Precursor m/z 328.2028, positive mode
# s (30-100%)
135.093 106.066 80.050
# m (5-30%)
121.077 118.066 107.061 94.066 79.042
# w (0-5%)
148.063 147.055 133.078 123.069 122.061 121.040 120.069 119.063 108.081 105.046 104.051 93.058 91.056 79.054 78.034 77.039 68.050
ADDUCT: [M+H]+
CANDIDATE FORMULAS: C10H27FN7O2P (+2.2 ppm), C17H30NO3P (-2.5 ppm), C19H25N3O2 (+2.6 ppm), C11H29N5O4S (+4.6 ppm), C24H25N (-9.7 ppm); 28 CHNOPSFCl formulas within 10 ppm
FORMULA: C19H25N3O2
FRAGMENTS: 135.093 C8H11N2+; 121.077 C7H9N2+; 106.066 C7H8N+; 94.066 C6H8N+; 80.050 C5H6N+
DIAGNOSTIC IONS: 77.039 = phenyl
RDBE: 9
SMILES: Cc1ccc(OC(C)CNC(=O)N(C)C(C)c2ccncc2)cc1
INSTRUMENT: Bruker timsTOF Pro 2
COLLISION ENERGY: 60 eV
CCS: 176.6
